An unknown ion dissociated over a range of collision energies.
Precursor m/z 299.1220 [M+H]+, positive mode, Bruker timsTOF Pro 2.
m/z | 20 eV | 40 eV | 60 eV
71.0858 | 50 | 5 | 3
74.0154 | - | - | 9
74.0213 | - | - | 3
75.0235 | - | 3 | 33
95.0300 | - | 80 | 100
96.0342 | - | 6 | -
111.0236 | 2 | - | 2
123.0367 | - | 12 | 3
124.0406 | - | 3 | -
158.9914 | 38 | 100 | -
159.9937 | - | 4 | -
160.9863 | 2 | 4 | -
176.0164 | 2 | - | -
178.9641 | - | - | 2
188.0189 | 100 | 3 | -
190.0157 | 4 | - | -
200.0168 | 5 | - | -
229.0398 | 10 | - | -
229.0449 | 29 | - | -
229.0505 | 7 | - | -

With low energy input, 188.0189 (C7H7FNO2S+) is the prominent product ion; with high energy input, 95.0300 (C6H4F+) is.
fragments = 229.0449 C9H10FN2O2S+, 188.0189 C7H7FNO2S+, 158.9914 C6H4FO2S+, 95.0300 C6H4F+, 71.0858 C5H11+
formula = C14H19FN2O2S
smiles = CC(C)(C)CN(CCC#N)S(=O)(=O)c1ccccc1F
